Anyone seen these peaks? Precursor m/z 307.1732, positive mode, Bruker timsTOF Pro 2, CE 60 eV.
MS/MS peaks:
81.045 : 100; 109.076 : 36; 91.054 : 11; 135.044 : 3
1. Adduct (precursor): [M+H]+
2. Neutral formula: C16H20F2N4
3. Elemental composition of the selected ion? C16H21F2N4+
4. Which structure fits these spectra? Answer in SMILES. CCn1cc(CNC2CCN(c3c(F)cccc3F)C2)cn1
5. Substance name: 1-(2,6-difluorophenyl)-N-[(1-ethyl-1H-pyrazol-4-yl)methyl]pyrrolidin-3-amine
